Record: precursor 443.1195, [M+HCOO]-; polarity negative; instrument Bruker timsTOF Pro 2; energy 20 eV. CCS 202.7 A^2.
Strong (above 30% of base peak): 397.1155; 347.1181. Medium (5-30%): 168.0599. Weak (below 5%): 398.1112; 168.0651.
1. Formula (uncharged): C17H20F2N4O3S
2. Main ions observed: 397.1155 C17H19F2N4O3S-; 347.1181 C16H19N4O3S-; 168.0599 C7H10N3S-
3. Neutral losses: CH2O2 (formic acid from the adduct) to 397.1155
4. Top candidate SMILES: COc1ccc(CNC(=O)N2CCN(c3nccs3)CC2)c(OC(F)F)c1
